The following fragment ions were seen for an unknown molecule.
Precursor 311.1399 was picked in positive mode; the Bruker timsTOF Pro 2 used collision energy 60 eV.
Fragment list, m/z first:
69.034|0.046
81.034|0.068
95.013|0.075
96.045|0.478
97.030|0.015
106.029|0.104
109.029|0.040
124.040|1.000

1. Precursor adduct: [M+H]+
2. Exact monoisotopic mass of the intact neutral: 310.1317
3. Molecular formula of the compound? C18H18N2O3
4. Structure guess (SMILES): N#Cc1cccc(OCc2ccoc2C(=O)NC2CCCC2)c1
5. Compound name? 3-[(3-cyanophenoxy)methyl]-N-cyclopentylfuran-2-carboxamide
